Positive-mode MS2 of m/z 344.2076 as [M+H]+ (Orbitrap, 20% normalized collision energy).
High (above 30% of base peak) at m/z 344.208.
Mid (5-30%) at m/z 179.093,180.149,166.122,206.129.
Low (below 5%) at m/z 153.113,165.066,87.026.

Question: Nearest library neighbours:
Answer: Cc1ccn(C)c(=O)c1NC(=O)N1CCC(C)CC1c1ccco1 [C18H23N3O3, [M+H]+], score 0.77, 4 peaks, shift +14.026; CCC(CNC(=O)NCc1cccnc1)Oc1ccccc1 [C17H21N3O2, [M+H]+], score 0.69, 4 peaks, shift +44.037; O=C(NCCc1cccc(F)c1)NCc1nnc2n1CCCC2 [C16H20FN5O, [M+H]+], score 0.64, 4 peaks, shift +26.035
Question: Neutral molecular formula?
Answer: C18H25N5O2
Question: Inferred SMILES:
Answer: Cc1nc2n(n1)CC(NC(=O)Nc1cccc(OCC(C)C)c1)CC2
